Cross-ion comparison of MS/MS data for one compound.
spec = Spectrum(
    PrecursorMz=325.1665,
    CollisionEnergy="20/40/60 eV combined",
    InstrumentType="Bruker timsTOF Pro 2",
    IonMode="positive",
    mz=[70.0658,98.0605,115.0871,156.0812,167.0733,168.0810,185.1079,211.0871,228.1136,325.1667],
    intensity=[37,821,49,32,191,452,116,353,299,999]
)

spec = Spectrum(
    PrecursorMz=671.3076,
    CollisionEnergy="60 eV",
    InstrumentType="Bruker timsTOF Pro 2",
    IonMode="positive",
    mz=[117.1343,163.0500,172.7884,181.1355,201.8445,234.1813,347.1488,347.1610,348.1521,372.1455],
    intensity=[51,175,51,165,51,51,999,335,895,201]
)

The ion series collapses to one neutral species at 324.1592 from 325.1665 as [M+H]+; 324.1592 from 671.3076 as [2M+Na]+.
Q: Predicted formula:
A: C18H20N4O2
Q: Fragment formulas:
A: from the [M+H]+ precursor, 228.1136 C13H14N3O+, 211.0871 C13H11N2O+, 168.0810 C12H10N+, 167.0733 C12H9N+, 98.0605 C5H8NO+
Q: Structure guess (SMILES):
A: CN1CC(NC(=O)NCc2cccc(-c3cccnc3)c2)CC1=O
